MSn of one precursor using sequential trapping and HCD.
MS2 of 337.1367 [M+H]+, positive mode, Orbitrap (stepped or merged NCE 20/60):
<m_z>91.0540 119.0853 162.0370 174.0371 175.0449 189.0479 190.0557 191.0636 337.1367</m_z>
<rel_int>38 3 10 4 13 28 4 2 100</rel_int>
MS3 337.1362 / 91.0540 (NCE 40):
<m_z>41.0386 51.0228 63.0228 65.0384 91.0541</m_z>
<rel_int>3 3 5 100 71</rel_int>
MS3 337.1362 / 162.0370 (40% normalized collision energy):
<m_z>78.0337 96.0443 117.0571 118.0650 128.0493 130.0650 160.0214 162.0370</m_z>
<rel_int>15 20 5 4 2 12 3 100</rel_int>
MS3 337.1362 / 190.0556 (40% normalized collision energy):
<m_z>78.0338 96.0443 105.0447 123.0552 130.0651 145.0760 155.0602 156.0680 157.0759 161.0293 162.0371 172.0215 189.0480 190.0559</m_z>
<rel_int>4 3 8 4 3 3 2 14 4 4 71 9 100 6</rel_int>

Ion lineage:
C20H21N2OS+, minus C13H14N2OS gives C7H7+
C20H21N2OS+, minus C11H13NO gives C9H8NS+
C20H21N2OS+, minus C10H11O gives C10H10N2S+
formula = C20H20N2OS
smiles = CCC(C(=O)NCc1ccnc(-c2cccs2)c1)c1ccccc1
